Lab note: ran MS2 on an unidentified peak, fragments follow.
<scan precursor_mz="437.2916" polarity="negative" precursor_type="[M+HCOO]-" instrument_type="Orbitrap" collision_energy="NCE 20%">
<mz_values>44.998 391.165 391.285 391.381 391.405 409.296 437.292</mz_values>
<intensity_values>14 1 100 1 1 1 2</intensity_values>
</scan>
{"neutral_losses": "CH2O2 (formic acid from the adduct) to 391.285", "formula": "C24H40O4", "np_class": "Terpenoids; Steroids", "groups": "carboxylic acid; alcohol; steroid-type tetracycle", "smiles": "CC(CCC(=O)O)C1CCC2C3C(O)CC4CC(O)CCC4(C)C3CCC12C", "reported_from": "Homo sapiens"}
